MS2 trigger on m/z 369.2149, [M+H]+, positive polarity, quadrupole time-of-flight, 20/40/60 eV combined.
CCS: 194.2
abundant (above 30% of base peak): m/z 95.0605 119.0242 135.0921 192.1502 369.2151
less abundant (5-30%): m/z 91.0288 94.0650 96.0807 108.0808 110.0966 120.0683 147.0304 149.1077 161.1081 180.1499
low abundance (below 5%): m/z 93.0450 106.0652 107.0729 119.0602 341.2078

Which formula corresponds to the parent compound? C18H24N8O
Structure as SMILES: CN(CC1CCCN(C)C1c1cnn(C)c1)C(=O)c1cnc2[nH]nnc2c1
